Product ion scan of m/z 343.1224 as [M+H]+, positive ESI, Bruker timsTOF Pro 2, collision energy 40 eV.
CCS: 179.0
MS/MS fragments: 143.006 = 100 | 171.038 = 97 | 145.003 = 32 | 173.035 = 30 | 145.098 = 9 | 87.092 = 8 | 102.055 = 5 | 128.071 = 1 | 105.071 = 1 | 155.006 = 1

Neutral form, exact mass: 342.1146. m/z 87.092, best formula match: C4H11N2+. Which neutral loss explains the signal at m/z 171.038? C7H12N2O3. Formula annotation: C16H20ClFN2O3. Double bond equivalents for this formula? 7. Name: 2-(4-chloro-2-fluorophenyl)-1-[4-(2-hydroxyacetyl)piperazin-1-yl]-2-methylpropan-1-one. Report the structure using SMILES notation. CC(C)(C(=O)N1CCN(C(=O)CO)CC1)c1ccc(Cl)cc1F.
